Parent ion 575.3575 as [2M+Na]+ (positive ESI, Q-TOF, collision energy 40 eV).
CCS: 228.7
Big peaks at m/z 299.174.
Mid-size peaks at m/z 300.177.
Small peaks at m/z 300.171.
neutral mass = 276.1838
formula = C16H24N2O2
precursor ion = C32H48N4NaO4+
